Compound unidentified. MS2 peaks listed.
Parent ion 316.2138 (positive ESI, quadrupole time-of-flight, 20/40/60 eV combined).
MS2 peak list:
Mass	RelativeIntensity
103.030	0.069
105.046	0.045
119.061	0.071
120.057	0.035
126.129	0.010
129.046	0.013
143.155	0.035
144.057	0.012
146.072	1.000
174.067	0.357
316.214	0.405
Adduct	[M+H]+
Formula	C17H25N5O
Smiles	CCN1CCCC(CNC(=O)CN(C)c2ccc(C#N)cn2)C1
Name	2-[(5-cyanopyridin-2-yl)(methyl)amino]-N-[(1-ethylpiperidin-3-yl)methyl]acetamide
